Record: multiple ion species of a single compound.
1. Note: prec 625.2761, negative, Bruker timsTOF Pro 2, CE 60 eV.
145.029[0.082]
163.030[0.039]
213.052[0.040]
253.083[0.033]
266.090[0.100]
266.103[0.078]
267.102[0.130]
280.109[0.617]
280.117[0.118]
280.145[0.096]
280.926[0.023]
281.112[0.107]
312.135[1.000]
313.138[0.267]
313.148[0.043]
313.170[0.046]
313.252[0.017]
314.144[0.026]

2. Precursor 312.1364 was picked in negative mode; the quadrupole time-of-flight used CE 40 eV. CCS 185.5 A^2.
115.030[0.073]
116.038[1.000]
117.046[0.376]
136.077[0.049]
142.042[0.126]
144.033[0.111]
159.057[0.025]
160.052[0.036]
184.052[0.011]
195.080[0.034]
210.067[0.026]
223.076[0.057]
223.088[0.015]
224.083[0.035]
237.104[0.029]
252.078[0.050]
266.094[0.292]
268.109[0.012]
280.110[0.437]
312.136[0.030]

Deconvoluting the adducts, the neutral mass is 313.1417 from 625.2761 as [2M-H]-, 313.1437 from 312.1364 as [M-H]-.
formula	C17H19N3O3
fragments	from the [M-H]- precursor, 280.110 C16H14N3O2-, 266.094 C15H12N3O2-, 142.042 C8H4N3-, 117.046 C7H5N2-, 116.038 C7H4N2-
smiles	CCc1ccc(C(COC)NC(=O)c2ccc3[nH]cnc3c2)o1
